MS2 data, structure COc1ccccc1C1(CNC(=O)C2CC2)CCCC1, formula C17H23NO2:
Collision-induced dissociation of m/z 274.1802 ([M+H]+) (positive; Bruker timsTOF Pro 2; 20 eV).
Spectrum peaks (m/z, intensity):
86.060 23 C4H8NO+, 91.055 4 C7H7+, 98.097 25 C6H12N+, 121.065 100 C8H9O+, 166.123 34 C10H16NO+, 189.128 12 C13H17O+, 206.155 14 C13H20NO+, 274.181 34 C17H24NO2+
